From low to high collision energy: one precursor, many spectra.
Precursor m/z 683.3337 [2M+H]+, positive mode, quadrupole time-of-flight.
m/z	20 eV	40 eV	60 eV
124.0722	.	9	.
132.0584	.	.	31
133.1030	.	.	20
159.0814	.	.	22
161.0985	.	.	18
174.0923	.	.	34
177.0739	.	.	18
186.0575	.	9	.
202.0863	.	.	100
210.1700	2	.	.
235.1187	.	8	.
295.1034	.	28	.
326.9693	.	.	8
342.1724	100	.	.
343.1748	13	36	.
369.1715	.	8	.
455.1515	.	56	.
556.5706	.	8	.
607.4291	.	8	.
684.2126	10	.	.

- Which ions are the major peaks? 342.1724 C20H24NO4+; 174.0923 C11H12NO+; 161.0985 C11H13O+; 159.0814 C11H11O+; 133.1030 C10H13+; 132.0584 C9H8O+
- Top-ranked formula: C20H23NO4
- Can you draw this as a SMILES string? CCc1cccc(OCC(O)COc2ccc3c(c2)NC(=O)CC3)c1
